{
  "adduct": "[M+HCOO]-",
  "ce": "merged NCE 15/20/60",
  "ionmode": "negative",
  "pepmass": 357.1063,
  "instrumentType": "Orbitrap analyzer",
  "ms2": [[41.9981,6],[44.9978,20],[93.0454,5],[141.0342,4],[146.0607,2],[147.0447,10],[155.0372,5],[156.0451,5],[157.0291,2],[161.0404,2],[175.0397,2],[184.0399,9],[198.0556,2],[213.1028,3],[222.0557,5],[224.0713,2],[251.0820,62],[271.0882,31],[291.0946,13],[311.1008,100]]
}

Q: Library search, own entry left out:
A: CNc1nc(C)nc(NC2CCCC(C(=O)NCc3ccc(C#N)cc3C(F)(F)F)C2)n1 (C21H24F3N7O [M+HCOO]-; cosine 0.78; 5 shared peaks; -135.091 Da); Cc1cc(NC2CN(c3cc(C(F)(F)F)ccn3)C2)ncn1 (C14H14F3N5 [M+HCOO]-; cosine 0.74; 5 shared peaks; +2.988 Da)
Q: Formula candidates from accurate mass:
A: C15H15F3N2O2 (-1.5 ppm), C18H14F2N2O (+2.2 ppm), C10H18F6N2S (-4.5 ppm), C18H17FN2S (-5.0 ppm); 28 CHNOPSFCl formulas within 5 ppm
Q: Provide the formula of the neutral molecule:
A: C15H15F3N2O2
Q: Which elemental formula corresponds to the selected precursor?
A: C16H16F3N2O4-
Q: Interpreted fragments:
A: 311.1008 C15H14F3N2O2-; 271.0882 C15H12FN2O2-; 251.0820 C15H11N2O2-
Q: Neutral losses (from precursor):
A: CH2O2 (formic acid from the adduct) to 311.1008
Q: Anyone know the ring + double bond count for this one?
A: 8
Q: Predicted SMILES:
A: N#CCCCNC(=O)C1Cc2ccccc2OC1C(F)(F)F
